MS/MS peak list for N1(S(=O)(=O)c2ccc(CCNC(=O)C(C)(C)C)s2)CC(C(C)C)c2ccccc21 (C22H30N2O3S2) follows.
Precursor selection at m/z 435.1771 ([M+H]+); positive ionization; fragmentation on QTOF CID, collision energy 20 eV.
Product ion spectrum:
intense, >30%: 161.121 [C11H15N+] | moderate, 5-30%: 435.178 [C22H31N2O3S2+], 224.075 [C11H14NO2S+], 210.096 [C11H16NOS+], 160.113 [C11H14N+], 118.066 [C8H8N+] | faint, <5%: 351.121 [C17H23N2O2S2+], 176.108
